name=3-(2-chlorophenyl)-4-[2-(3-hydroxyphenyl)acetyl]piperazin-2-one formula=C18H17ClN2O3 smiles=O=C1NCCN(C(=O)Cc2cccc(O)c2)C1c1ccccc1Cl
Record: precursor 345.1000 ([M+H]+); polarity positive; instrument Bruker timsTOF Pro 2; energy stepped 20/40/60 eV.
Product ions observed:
[77.0390,9]
[79.0548,2]
[99.0557,26]
[107.0497,83]
[125.0160,4]
[134.0607,8]
[140.0269,21]
[166.0424,2]
[178.0869,100]
[183.0687,11]
[211.0639,18]
[215.0819,8]
[233.0925,17]
[274.0634,4]
[317.1061,43]
[345.1007,38]
Ion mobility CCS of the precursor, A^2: 177.6
